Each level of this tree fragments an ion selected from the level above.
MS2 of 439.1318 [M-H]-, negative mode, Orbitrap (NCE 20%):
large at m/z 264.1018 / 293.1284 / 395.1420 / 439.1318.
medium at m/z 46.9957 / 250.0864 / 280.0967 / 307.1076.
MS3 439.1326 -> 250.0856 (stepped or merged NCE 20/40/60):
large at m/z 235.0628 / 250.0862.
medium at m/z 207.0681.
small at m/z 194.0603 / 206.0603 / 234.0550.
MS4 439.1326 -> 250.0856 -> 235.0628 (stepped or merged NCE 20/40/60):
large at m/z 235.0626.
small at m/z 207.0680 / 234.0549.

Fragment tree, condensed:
C23H23N2O5S- -(C7H11NO3S)-> C16H12NO2- -(CH3)-> C15H9NO2-
Formula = C23H24N2O5S
Smiles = COc1ccc(-c2cc(C(=O)NC(CCSC)C(=O)O)c3ccccc3n2)cc1OC
